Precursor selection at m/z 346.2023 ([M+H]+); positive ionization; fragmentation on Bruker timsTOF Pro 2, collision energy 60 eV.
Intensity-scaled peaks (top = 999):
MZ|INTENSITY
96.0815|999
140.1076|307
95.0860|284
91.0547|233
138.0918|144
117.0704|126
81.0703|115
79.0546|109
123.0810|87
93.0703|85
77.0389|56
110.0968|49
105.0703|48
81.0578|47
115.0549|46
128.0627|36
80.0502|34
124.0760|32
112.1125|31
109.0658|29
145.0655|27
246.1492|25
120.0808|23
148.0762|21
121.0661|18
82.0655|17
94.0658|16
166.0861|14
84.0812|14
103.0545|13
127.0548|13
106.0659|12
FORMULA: C20H27NO4
SMILES: O=C(O)CCC1CCCN(C(=O)C2CCCOC2c2ccccc2)C1
